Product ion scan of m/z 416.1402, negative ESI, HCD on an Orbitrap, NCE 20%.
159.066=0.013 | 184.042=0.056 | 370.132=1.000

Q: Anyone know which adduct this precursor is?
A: [M+HCOO]-
Q: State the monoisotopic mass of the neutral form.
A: 371.1416
Q: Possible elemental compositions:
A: C18H21N5O2S (+1.1 ppm), C9H21F4N5O6 (-2.2 ppm), C13H16F3N9O (-2.7 ppm), C11H24ClFN7O2P (+4.9 ppm); 36 CHNOPSFCl formulas within 5 ppm
Q: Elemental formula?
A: C18H21N5O2S
Q: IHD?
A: 11
Q: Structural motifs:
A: sulfonamide, benzene ring
Q: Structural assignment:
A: Cc1ccc(C)c(S(=O)(=O)NCCNc2ccc(-n3cccc3)nn2)c1
